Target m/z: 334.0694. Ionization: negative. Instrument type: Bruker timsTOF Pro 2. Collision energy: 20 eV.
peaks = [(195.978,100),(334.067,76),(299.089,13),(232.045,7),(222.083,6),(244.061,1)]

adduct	[M-H]-
formula	C12H13ClF3N5O
smiles	CCCCn1nnnc1Cn1cc(C(F)(F)F)cc(Cl)c1=O
